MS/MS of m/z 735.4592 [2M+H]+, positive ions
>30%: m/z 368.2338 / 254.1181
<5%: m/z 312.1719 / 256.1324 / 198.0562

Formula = C22H29N3O2
Fragments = 368.2338 C22H30N3O2+, 254.1181 C16H16NO2+
Smiles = CNCC1CCN(C(=O)c2ccc(Oc3ccc(C(C)(C)C)cc3)nc2)C1
Instrument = Bruker timsTOF Pro 2
Collision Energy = 60 eV
Ccs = 278.9
